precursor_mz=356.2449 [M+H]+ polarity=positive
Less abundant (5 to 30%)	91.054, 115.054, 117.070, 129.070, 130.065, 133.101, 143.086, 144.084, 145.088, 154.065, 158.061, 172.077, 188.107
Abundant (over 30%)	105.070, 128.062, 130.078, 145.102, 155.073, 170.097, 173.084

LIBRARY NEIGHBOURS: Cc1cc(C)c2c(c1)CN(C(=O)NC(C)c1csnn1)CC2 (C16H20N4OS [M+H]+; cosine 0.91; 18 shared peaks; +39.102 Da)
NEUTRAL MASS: 355.2372
FORMULA: C20H29N5O
SMILES: C1CN(C(=O)NCC(c2cnn(C)c2)N(C)C)Cc2cc(C)cc(C)c21
INSTRUMENT: Bruker timsTOF Pro 2
COLLISION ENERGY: 60 eV
CCS: 195.8
